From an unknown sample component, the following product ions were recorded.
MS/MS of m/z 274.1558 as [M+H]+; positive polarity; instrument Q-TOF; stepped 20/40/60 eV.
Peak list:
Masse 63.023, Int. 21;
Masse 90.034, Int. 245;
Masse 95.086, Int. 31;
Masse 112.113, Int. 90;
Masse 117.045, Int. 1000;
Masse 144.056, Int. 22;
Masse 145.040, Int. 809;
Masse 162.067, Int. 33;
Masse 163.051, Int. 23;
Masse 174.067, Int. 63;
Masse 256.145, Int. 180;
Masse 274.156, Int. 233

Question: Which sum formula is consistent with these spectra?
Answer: C15H19N3O2
Question: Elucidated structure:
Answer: O=C(NCC(CO)C1CCC1)c1cc2cccn2cn1
